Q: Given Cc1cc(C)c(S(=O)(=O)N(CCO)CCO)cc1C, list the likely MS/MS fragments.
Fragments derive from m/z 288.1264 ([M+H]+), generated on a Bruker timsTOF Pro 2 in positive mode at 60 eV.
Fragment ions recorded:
strong (>30%): 91.0542
medium (5-30%): 119.0858 117.0699 115.0545 104.0617 103.0543 93.0697 79.0541 77.0384 70.0652
weak (<5%): 88.0755 65.0386
CCS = 160.0
